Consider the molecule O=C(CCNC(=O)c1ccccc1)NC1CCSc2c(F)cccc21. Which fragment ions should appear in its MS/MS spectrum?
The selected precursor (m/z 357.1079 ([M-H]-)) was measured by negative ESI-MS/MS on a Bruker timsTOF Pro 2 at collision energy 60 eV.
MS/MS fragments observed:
major, >30% | 154.0133 151.9975 127.0027
moderate, 5-30% | 196.0238 182.0445 106.9960
Collision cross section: 181.4
